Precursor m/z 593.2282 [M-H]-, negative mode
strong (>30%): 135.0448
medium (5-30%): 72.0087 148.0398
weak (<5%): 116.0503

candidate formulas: C24H42ClF3N2O7S (+0.2 ppm), C35H34N2O7 (-1.9 ppm), C34H35ClN6S (+3.8 ppm); 316 CHNOPSFCl formulas within 5 ppm
formula: C35H34N2O7
fragments: 135.0448 C8H7O2-; 116.0503 C8H6N-; 72.0087 C2H2NO2-
smiles: Cc1cc(CNC(CO)C(=O)O)c(OCc2cccc(C#N)c2)cc1OCc1cccc(-c2ccc3c(c2)OCCO3)c1C
instrument: Orbitrap ID-X
collision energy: NCE 60%
